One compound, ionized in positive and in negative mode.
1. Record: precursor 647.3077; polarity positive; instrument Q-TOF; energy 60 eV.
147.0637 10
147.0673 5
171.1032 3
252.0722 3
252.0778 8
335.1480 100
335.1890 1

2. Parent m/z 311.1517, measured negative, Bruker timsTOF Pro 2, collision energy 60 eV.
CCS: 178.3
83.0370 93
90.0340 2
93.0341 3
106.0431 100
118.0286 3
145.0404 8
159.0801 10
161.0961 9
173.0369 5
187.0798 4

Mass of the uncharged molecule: 312.1592 from 647.3077 as [2M+Na]+; 312.1590 from 311.1517 as [M-H]-.
Question: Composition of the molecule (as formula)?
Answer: C17H20N4O2
Question: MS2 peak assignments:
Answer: from the [2M+Na]+ precursor, 335.1480 C17H20N4NaO2+, 147.0673 C7H7N4+, 147.0637 C5H8N4Na+
Question: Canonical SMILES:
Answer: CC1(C)CC(C(=O)Nc2nncn2C2CC2)c2ccccc2O1
Question: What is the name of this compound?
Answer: N-(4-cyclopropyl-4H-1,2,4-triazol-3-yl)-2,2-dimethyl-3,4-dihydro-2H-1-benzopyran-4-carboxamide
